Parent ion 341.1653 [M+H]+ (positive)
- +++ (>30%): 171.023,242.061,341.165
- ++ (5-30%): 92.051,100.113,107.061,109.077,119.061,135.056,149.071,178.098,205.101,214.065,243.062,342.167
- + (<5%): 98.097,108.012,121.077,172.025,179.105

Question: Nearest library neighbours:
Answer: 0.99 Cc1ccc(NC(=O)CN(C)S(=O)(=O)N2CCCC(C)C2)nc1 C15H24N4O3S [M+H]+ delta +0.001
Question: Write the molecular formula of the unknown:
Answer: C15H24N4O3S
Question: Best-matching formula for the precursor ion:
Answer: C15H25N4O3S+
Question: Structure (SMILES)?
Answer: Cc1ccc(NC(=O)CN(C)S(=O)(=O)N2CCCCC2C)nc1
Question: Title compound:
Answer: 2-{methyl[(2-methylpiperidin-1-yl)sulfonyl]amino}-N-(5-methylpyridin-2-yl)acetamide
Question: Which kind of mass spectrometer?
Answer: Bruker timsTOF Pro 2
Question: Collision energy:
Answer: stepped 20/40/60 eV
